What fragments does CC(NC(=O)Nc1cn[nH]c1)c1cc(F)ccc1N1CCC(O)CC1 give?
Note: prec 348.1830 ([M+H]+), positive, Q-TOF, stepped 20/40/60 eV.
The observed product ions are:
+++, above 30% of base peak: 178.1036	204.1193	222.1298	348.1836
++, 5-30%: 148.0566	150.0723	162.0723	196.1142
Collision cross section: 183.7
